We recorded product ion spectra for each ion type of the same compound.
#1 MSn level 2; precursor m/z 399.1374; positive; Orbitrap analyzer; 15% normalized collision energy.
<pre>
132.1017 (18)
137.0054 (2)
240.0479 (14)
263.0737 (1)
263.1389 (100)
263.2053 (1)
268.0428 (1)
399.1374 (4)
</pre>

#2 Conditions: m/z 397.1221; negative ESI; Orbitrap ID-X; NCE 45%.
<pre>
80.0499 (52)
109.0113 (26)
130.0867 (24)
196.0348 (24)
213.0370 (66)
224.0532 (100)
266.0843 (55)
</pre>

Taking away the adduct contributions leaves 398.1301 from 399.1374 as [M+H]+, 398.1294 from 397.1221 as [M-H]-.
formula	C21H22N2O4S
fragments	from the [M+H]+ precursor, 240.0479 C14H10NOS+, 132.1017 C6H14NO2+
smiles	O=C(C(c1ccccc1)n1sc2ccccc2c1=O)N1CC(CO)C(CO)C1
